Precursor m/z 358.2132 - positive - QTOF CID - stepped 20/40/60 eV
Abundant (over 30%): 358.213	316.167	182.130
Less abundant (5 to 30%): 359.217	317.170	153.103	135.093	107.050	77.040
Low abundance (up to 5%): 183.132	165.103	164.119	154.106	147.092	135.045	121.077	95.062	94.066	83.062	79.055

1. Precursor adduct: [M+H]+
2. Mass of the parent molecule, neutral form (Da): 357.2052
3. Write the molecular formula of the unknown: C20H27N3O3
4. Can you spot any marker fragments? 77.040 = phenyl
5. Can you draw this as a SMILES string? CC(C)Oc1ccccc1CC(=O)N1CC(CO)C(c2cnn(C)c2)C1
